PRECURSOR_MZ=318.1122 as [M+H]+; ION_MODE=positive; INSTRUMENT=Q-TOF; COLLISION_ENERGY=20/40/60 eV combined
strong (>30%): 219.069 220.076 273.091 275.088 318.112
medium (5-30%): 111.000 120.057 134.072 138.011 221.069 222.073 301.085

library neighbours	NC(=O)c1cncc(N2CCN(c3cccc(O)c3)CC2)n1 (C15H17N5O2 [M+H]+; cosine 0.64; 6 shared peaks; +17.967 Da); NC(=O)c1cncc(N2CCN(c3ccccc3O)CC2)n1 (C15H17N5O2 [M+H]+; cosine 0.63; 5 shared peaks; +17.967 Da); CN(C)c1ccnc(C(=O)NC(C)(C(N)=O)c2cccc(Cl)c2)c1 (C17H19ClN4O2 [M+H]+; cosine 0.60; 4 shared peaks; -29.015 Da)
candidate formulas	C15H16ClN5O (+1.8 ppm), C12H22ClF2NO2S (+6.7 ppm), C14H17F2NO5 (-8.1 ppm), C11H20N5O2PS (-8.2 ppm), C8H21ClN5O4P (+9.3 ppm); 55 CHNOPSFCl formulas within 10 ppm
formula	C15H16ClN5O
fragments	301.085 C15H14ClN4O+, 273.091 C14H14ClN4+, 138.011 C7H5ClN+
smiles	NC(=O)c1cncc(N2CCN(c3ccc(Cl)cc3)CC2)n1
